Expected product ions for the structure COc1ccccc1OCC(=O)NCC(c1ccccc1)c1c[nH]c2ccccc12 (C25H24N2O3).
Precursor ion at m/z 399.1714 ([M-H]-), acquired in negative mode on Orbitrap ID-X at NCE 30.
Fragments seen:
major (above 30% of base peak): 122.0607 [C7H8NO-], 123.0447 [C7H7O2-], 180.0660 [C9H10NO3-]
moderate (5-30%): 107.0373, 108.0213 [C6H4O2-], 148.0399 [C8H6NO2-], 149.0238 [C8H5O3-], 205.0889, 220.0761 [C15H10NO-]
minor (below 5%): 81.0342 [C5H5O-], 166.0504 [C8H8NO3-], 399.1709 [C25H23N2O3-]
